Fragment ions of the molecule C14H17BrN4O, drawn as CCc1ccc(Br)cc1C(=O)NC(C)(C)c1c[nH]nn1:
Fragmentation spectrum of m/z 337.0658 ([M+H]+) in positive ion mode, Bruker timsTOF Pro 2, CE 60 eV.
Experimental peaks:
Peak m/z|Rel. Int.|annotation
104.0628|100|C8H8+
132.0572|39|
103.0550|31|C8H7+
131.0496|28|C9H7O+
192.9654|23|C9H6Br+
168.9654|19|C7H6Br+
78.0468|17|
77.0396|14|C6H5+
110.0720|11|C5H8N3+
156.9656|11|C6H6Br+
82.0652|7|
210.9754|6|C9H8BrO+
91.0548|5|C7H7+
80.0504|4|
Collision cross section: 175.3
